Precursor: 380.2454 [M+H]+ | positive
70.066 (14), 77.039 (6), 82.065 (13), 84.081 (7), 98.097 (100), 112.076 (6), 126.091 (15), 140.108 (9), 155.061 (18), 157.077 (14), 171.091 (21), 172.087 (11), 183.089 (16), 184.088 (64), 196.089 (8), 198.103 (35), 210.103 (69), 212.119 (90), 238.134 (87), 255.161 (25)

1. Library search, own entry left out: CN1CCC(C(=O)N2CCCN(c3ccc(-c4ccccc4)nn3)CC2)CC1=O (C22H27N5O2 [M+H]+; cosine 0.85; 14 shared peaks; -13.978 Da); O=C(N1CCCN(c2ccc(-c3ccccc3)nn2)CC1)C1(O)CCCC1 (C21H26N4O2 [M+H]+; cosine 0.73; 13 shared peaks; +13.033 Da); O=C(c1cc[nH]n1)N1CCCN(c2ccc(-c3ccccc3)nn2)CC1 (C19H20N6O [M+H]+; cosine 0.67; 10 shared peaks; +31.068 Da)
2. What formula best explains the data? C22H29N5O
3. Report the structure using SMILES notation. CC1NCCCC1C(=O)N1CCCN(c2ccc(-c3ccccc3)nn2)CC1
4. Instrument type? Bruker timsTOF Pro 2
5. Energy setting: 60 eV
6. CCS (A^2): 191.6
